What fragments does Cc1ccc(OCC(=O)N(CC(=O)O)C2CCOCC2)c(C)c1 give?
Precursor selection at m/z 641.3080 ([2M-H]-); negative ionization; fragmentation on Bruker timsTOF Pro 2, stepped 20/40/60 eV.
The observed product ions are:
strong (>30%): 320.1512 [C17H22NO5-] 121.0661 [C8H9O-]
medium (5-30%): 198.0773 [C9H12NO4-]
weak (<5%): 158.0823 [C7H12NO3-] 161.0612 [C10H9O2-] 175.0764 [C11H11O2-] 276.1602 [C16H22NO3-]
CCS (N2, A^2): 253.7
